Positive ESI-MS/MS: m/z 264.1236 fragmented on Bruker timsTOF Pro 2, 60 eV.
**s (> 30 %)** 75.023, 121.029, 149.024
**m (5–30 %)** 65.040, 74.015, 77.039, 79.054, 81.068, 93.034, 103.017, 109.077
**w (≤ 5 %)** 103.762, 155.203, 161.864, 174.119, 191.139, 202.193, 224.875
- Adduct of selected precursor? [M+H]+
- Elemental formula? C14H17NO4
- Structure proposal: CC1(C)OCCC1NC(=O)c1ccc(C(=O)O)cc1
